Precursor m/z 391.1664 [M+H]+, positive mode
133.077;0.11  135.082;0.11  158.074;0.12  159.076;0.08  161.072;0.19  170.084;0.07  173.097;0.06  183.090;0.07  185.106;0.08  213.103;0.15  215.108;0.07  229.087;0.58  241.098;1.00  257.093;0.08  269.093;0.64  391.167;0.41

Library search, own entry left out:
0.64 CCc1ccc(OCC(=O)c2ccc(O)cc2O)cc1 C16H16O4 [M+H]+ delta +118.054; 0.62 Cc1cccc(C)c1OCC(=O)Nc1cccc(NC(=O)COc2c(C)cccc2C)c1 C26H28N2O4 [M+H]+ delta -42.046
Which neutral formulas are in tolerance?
C23H22N2O4 (+3.0 ppm), C18H31ClN2OS2 (+6.4 ppm), C17H31N2O2PS2 (+6.8 ppm), C14H29F2N2O4PS (+9.6 ppm); 122 CHNOPSFCl formulas within 10 ppm
From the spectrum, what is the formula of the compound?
C23H22N2O4
Best-matching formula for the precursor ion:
C23H23N2O4+
Annotate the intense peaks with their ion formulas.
269.093 C15H13N2O3+; 241.098 C14H13N2O2+; 229.087 C14H13O3+
Equivalents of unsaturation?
14
Inferred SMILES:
c1cc(OCc2ccc(C(=O)N3CC(=O)N(C)c4ccccc43)o2)c(C)cc1C
Title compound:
4-{5-[(2,4-dimethylphenoxy)methyl]furan-2-carbonyl}-1-methyl-1,2,3,4-tetrahydroquinoxalin-2-one
Which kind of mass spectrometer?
Bruker timsTOF Pro 2
CE:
20/40/60 eV combined
CCS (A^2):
195.0
